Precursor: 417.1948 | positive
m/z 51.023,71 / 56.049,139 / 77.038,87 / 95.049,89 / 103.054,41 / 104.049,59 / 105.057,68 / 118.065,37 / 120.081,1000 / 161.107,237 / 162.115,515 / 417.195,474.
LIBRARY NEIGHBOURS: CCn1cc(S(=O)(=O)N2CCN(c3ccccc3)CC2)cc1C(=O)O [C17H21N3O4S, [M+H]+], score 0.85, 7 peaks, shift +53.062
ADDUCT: [M+H]+
NEUTRAL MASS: 416.1882
FORMULA: C21H28N4O3S
SMILES: CC(C)CN1CCn2cc(S(=O)(=O)N3CCN(c4ccccc4)CC3)cc2C1=O
NAME: 2-(2-METHYLPROPYL)-7-[(4-PHENYLPIPERAZIN-1-YL)SULFONYL]-1H,2H,3H,4H-PYRROLO[1,2-A]PYRAZIN-1-ONE
INSTRUMENT: Orbitrap ID-X, MSn scans merged into one pseudo-MS2
COLLISION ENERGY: merged NCE 20/30/40/60
